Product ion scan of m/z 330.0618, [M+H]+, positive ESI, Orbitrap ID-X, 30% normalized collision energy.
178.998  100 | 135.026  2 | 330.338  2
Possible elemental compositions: C17H15NO2S2 (+0.3 ppm), C11H8N9O2P (+2.0 ppm), C12H16ClN5S2 (+2.9 ppm), C11H18Cl2FN3OS (+4.1 ppm), C17H10ClF2N3 (+4.2 ppm); 41 CHNOPSFCl formulas within 5 ppm. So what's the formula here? C17H15NO2S2. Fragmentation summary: 178.998 C9H7S2+. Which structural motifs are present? amide; methoxy; benzene ring; thiophene. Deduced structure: COc1ccc(C(=O)NC(c2ccsc2)c2cccs2)cc1.
